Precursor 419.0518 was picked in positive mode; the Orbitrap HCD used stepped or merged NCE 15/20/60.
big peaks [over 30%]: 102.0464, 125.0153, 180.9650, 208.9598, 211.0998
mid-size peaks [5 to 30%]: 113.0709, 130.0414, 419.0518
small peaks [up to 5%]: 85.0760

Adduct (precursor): [M+H]+. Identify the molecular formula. C20H20BrClN2O. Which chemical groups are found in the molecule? amide; tertiary amine; benzene ring; piperazine; aryl chloride; aryl bromide. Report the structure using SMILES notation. O=C(C=Cc1ccc(Br)cc1)N1CCN(Cc2ccc(Cl)cc2)CC1.
